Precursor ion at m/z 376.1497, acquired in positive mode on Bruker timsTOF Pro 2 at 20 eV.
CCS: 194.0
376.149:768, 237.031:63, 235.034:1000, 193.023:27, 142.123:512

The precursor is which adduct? [M+H]+. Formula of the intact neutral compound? C19H22FN3O2S. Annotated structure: O=C(CSc1ncc(-c2ccc(F)cc2)[nH]1)N1CCOC2CCCCC21.
